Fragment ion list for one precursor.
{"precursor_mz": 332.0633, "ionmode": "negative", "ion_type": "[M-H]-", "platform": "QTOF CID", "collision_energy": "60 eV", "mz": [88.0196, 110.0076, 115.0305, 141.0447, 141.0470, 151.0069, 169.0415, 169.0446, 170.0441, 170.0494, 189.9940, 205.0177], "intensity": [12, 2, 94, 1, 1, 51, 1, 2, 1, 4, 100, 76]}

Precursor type [M-H]-; M(neutral) = 332.0633 + 1.0073 = 333.0706 Da.
79 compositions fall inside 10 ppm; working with C16H16ClN3OS (+0.9 ppm; RDBE 10).
Interpretation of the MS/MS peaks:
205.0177 C10H6ClN2O-, loss of C6H9NS
189.9940 C9H3ClN2O-, loss of C7H12NS
151.0069 C7H4ClN2-, loss of C9H11NOS
115.0305 C7H3N2-, loss of C9H12ClNOS
88.0196 C6H2N-, loss of C10H13ClN2OS
The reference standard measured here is N-(3-chloro-4-cyanophenyl)-2-{methyl[(thiophen-2-yl)methyl]amino}propanamide, C16H16ClN3OS, CC(C(=O)Nc1ccc(C#N)c(Cl)c1)N(C)Cc1cccs1.
